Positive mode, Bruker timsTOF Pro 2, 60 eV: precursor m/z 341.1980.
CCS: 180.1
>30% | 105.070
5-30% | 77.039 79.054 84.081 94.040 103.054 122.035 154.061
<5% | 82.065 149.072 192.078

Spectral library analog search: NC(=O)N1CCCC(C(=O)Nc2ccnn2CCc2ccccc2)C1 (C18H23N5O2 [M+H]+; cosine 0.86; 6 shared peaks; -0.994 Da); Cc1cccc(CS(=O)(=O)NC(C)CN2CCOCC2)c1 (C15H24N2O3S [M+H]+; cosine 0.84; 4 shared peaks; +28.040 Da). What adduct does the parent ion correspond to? [M+H]+. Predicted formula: C19H24N4O2. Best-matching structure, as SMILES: COC(=O)c1ccc(NC2CCN(C(C)c3ccccc3)CC2)nn1.
